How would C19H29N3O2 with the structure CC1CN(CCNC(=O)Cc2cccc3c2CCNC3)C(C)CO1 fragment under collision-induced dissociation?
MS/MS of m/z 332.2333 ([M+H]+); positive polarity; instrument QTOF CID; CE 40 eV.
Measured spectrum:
(217.1345 333)(C13H17N2O+) (200.1079 1000)(C13H14NO+) (188.1076 129)(C12H14NO+) (157.0659 85)(C11H9O+) (156.0820 44)(C11H10N+) (146.0973 89)(C10H12N+) (142.1234 42)(C8H16NO+) (129.0708 602)(C10H9+)
